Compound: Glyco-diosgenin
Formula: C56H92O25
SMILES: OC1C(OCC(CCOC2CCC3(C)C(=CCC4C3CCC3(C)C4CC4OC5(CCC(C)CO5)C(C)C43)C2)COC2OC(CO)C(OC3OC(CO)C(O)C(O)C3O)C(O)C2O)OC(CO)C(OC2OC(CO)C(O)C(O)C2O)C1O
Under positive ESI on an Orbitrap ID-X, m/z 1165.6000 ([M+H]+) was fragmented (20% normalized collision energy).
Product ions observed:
103.0752:31|121.0858:72|283.2435:26|397.3118:100
